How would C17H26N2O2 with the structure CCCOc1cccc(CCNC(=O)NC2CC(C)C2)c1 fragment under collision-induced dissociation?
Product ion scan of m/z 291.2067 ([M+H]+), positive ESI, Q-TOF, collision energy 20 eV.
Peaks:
163.1126:100 180.1393:70 121.0654:31 291.2079:4 86.0964:4
CCS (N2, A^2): 173.7
